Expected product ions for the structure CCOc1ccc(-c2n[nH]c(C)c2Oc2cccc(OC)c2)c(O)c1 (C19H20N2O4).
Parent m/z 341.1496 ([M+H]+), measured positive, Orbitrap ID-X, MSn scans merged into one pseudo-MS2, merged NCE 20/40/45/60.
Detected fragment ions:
abundant, > 30 %	65.0385 [C5H5+],91.0542 [C7H7+],147.0439,190.0736 [C10H10N2O2+],341.1494 [C19H21N2O4+]
less abundant, 5–30 %	161.0596,161.0710 [C9H9N2O+],218.1051 [C12H14N2O2+]
